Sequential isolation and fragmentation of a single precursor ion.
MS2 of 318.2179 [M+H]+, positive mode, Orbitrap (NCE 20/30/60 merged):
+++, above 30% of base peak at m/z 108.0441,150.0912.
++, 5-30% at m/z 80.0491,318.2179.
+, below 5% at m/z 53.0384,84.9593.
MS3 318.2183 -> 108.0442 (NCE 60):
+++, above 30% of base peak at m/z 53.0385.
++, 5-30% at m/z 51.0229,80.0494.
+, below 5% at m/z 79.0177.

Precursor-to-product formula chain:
C18H28N3O2+ -(C12H22N2O)-> C6H6NO+
Question: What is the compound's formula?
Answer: C18H27N3O2
Question: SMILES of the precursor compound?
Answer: CCCOc1ccc(CN2CCC(NC(=O)C3CCC3)C2)cn1
Question: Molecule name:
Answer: N-{1-[(6-PROPOXYPYRIDIN-3-YL)METHYL]PYRROLIDIN-3-YL}CYCLOBUTANECARBOXAMIDE
